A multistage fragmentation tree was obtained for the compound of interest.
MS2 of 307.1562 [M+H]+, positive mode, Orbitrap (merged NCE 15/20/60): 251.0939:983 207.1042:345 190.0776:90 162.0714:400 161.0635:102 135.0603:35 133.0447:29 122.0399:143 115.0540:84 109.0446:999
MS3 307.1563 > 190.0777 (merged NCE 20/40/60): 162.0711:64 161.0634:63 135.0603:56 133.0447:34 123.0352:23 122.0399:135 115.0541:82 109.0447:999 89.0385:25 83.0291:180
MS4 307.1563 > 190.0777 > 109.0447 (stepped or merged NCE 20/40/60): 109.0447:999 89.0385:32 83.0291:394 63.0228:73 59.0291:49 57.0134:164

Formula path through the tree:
C15H20FN4O2+ -(C5H11NO2)-> C10H9FN3+ -(C3H3N3)-> C7H6F+
{"formula": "C15H19FN4O2", "smiles": "c1c(CNC(=O)OC(C)(C)C)nnn1Cc1ccccc1F"}
